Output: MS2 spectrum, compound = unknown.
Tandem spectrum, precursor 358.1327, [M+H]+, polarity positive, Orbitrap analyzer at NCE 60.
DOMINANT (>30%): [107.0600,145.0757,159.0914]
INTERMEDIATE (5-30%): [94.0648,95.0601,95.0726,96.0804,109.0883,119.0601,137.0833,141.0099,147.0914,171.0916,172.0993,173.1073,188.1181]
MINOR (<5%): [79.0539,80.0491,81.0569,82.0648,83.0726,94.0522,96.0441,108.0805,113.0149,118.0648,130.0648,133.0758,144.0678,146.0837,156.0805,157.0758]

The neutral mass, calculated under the [M+H]+ assumption, is 358.1327 - 1.0073 = 357.1254 Da.
Taking C19H20ClN3O2 from the 36 candidates at 5 ppm (+2.9 ppm error, RDBE 11).
Peak-by-peak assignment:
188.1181 C11H14N3+, loss of C8H7ClO2
172.0993 C11H12N2+, loss of C8H9ClNO2
171.0916 C11H11N2+, loss of C8H10ClNO2
159.0914 C10H11N2+, loss of C9H10ClNO2
145.0757 C9H9N2+, loss of C10H12ClNO2
119.0601 C7H7N2+, loss of C12H14ClNO2
107.0600 C6H7N2+, loss of C13H14ClNO2
96.0804 C6H10N+, loss of C13H11ClN2O2
95.0726 C6H9N+, loss of C13H12ClN2O2
Portions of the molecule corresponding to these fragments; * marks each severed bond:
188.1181 *N1CCC2CN(c3ccccn3)CC21
172.0993 *CCC1CN(c2ccccn2)CC1*
171.0916 *CCC1CN(c2ccccn2)CC1*
159.0914 *CC1CN(c2ccccn2)CC1*
Hence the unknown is O=C(COc1ccc(Cl)cc1)N1CCC2CN(c3ccccn3)CC21, corresponding to C19H20ClN3O2.
